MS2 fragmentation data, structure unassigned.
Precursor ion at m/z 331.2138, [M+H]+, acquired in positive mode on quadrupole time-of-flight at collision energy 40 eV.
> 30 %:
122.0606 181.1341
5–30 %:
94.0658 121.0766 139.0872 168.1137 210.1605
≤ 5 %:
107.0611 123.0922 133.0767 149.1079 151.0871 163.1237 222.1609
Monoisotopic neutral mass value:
330.2056
Which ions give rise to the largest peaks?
210.1605 C11H20N3O+, 181.1341 C10H17N2O+, 139.0872 C7H11N2O+, 122.0606 C7H8NO+, 94.0658 C6H8N+
Which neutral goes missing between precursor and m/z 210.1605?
C7H7NO
Determine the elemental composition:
C18H26N4O2
How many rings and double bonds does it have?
8
Structure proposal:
Cc1ccc(O)c(CN2CC(CO)C(c3cnn(C(C)C)c3)C2)n1
